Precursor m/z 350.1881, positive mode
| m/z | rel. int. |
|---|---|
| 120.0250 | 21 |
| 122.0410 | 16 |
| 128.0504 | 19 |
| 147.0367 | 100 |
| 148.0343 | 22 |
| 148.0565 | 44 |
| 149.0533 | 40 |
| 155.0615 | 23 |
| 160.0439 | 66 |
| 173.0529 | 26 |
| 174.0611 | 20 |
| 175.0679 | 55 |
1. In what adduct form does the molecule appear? [M+H]+
2. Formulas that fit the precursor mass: C15H25F2N3O4 (-1.4 ppm), C18H24FN3O3 (+1.9 ppm), C13H25ClFN7O (+4.3 ppm), C17H32ClNO2S (-9.7 ppm); 39 CHNOPSFCl formulas within 10 ppm
3. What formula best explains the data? C18H24FN3O3
4. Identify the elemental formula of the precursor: C18H25FN3O3+
5. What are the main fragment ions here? 175.0679 C10H8FN2+, 160.0439 C9H5FN2+, 147.0367 C8H4FN2+
6. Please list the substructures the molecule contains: amide, aniline nitrogen, nitrile, benzene ring, morpholine, aryl fluoride
7. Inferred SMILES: c1(F)ccc(N2CC(COCC(=O)N(C)C)OC(C)(C)C2)c(C#N)c1
8. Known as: 2-{[4-(2-cyano-4-fluorophenyl)-6,6-dimethylmorpholin-2-yl]methoxy}-N,N-dimethylacetamide
9. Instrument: Bruker timsTOF Pro 2
10. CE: 60 eV
11. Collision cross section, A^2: 176.6
